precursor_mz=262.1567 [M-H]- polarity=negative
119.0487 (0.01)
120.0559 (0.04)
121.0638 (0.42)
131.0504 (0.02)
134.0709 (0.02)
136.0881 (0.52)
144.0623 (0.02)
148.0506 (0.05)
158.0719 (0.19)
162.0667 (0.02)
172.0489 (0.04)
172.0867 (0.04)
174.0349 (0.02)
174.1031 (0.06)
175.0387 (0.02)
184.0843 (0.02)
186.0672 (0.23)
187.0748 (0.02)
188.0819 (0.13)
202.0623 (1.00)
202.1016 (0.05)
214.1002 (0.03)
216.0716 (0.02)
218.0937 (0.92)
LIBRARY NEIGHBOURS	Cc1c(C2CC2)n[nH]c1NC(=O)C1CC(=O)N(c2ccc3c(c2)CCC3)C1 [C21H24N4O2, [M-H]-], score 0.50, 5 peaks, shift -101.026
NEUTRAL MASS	263.1634
FORMULA	C14H21N3O2
FRAGMENTS	218.0937 C11H12N3O2-, 188.0819 C10H10N3O-, 186.0672 C10H8N3O-, 174.1031 C10H12N3-, 172.0867 C10H10N3-, 158.0719 C9H8N3-, 148.0506 C7H6N3O-, 136.0881 C7H10N3-
GROUPS	amide; methoxy; pyrimidine
SMILES	COCC1(C(=O)Nc2cnc(C(C)C)nc2)CCC1
NAME	1-(methoxymethyl)-N-[2-(propan-2-yl)pyrimidin-5-yl]cyclobutane-1-carboxamide
INSTRUMENT	Bruker timsTOF Pro 2
COLLISION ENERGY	60 eV
CCS	170.0
